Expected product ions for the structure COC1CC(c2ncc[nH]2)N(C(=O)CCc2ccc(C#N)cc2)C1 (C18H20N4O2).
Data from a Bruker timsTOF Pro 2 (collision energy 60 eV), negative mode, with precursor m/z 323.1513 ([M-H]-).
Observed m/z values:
92.024 | 6.9 <C4H2N3->
102.035 | 19.4 <C7H4N->
105.045 | 47.6 <C6H5N2->
106.053 | 10.3 <C6H6N2->
107.061 | 100.0 <C6H7N2->
108.055 | 2.4 <C5H6N3->
116.050 | 2.4 <C8H6N->
117.046 | 23.6 <C7H5N2->
128.050 | 4.4 <C9H6N->
130.066 | 6.1 <C9H8N->
132.056 | 8.9 <C7H6N3->
134.072 | 17.0 <C7H8N3->
Ion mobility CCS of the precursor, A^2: 178.6
